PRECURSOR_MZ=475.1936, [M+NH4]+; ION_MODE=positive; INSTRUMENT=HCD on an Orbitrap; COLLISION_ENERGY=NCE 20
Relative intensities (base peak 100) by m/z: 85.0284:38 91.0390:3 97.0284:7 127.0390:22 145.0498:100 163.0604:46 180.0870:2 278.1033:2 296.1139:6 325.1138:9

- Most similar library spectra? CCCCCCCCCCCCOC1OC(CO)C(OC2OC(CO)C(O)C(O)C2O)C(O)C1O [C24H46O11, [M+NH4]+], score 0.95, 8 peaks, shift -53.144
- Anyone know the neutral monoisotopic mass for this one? 457.1584
- Proposed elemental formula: C20H27NO11
- Which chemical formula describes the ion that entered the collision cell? C20H31N2O11+
- SMILES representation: N#CC(OC1OC(COC2OC(CO)C(O)C(O)C2O)C(O)C(O)C1O)c1ccccc1
